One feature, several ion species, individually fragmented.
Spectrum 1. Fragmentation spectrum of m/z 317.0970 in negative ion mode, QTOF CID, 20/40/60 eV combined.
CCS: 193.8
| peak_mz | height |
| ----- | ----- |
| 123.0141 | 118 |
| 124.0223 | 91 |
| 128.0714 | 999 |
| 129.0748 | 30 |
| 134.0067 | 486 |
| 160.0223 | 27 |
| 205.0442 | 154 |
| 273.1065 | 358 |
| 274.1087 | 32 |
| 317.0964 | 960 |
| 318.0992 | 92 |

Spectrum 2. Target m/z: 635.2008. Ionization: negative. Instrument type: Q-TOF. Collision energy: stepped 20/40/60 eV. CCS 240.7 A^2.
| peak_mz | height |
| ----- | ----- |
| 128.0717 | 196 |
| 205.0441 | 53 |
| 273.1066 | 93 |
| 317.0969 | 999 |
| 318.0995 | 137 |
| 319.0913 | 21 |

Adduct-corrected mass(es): 318.1043 from 317.0970 as [M-H]-; 318.1040 from 635.2008 as [2M-H]-.
Formula	C16H18N2O3S
Fragments	from the [M-H]- precursor, 273.1065 C15H17N2OS-; 205.0442 C10H9N2OS-; 134.0067 C7H4NS-; 128.0714 C6H10NO2-
Smiles	CC1(C(=O)O)CCN(C(=O)CCc2nc3ccccc3s2)C1
Name	1-[3-(1,3-benzothiazol-2-yl)propanoyl]-3-methylpyrrolidine-3-carboxylic acid
